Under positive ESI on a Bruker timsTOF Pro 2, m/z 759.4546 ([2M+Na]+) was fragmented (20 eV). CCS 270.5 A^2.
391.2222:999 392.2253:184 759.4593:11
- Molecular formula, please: C20H28N6O
- State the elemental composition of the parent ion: C40H56N12NaO2+
